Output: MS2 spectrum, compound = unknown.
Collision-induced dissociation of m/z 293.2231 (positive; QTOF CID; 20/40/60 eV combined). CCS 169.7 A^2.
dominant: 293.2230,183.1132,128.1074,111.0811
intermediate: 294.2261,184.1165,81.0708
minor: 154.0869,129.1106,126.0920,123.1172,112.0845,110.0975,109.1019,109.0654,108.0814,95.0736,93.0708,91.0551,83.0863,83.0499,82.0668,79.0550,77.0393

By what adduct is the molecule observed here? [M+H]+
How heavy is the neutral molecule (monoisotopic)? 292.2151
Precursor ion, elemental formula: C17H29N2O2+
Fragment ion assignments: 183.1132 C9H15N2O2+; 128.1074 C7H14NO+; 111.0811 C7H11O+; 93.0708 C7H9+; 81.0708 C6H9+
Fragment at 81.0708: C6H9+
Neutral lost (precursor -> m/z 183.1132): C8H14
Top-ranked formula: C17H28N2O2
Calculate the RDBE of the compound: 5
Which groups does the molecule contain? urea
Propose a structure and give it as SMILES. CC(C)(CNC(=O)NC1CC12CCOCC2)C1=CCCC1
